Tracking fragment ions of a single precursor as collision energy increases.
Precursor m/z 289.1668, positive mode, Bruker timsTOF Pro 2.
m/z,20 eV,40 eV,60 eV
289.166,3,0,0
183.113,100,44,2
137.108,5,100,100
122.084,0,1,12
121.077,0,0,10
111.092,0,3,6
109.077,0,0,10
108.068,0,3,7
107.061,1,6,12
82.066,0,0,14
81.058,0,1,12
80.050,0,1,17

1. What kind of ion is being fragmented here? [M+H]+
2. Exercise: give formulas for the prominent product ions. 137.108 C8H13N2+, 122.084 C7H10N2+, 109.077 C6H9N2+, 107.061 C6H7N2+, 82.066 C5H8N+, 81.058 C5H7N+, 80.050 C5H6N+
3. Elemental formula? C15H20N4O2
4. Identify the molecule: N-[4-(hydroxymethyl)pyridin-3-yl]-2-(1,3,5-trimethyl-1H-pyrazol-4-yl)propanamide
5. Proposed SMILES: Cc1nn(C)c(C)c1C(C)C(=O)Nc1cnccc1CO
